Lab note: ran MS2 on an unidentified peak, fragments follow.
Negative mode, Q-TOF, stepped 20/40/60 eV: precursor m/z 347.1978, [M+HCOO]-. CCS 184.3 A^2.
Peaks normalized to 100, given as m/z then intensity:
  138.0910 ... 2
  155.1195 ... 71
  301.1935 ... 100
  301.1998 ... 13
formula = C18H26N2O2
smiles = CCNC(=O)C1(NC(=O)CC(C)c2ccccc2)CCCC1
